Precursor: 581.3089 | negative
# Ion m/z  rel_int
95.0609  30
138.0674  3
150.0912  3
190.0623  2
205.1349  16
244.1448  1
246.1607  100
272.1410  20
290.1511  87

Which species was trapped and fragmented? [2M-H]-. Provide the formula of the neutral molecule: C15H21N3O3. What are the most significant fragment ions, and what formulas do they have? 290.1511 C15H20N3O3-, 272.1410 C15H18N3O2-, 246.1607 C14H20N3O-, 205.1349 C12H17N2O-, 150.0912 C9H12NO-, 95.0609 C5H7N2-. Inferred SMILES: Cc1nn(C)cc1C(=O)N1C(C(=O)O)CC2CCCCC21. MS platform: Bruker timsTOF Pro 2. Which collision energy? 60 eV. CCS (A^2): 238.1.
